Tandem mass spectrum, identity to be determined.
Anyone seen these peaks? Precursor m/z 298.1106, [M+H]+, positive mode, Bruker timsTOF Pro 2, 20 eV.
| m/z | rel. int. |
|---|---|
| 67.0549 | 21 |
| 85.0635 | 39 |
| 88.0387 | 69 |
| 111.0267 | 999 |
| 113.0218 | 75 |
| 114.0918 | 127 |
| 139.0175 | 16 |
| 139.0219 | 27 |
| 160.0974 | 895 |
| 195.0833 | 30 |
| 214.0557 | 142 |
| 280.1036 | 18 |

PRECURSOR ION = C14H20NO4S+
FRAGMENTS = 214.0557 C9H12NO3S+, 160.0974 C7H14NO3+, 111.0267 C6H7S+
FORMULA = C14H19NO4S
RDBE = 6
SMILES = CC(C(=O)N(CC(=O)O)C1CCOCC1)c1cccs1
